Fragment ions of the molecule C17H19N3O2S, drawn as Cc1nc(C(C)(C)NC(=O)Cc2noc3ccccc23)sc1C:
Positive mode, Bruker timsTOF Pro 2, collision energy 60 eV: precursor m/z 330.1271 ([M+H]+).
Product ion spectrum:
strong (>30%): 87.027 154.069 [C8H12NS+]
medium (5-30%): 85.011 114.038 [C5H8NS+] 126.038 156.066
weak (<5%): 86.019 89.022 138.038 [C7H8NS+] 139.045 [C7H9NS+]
CCS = 176.1
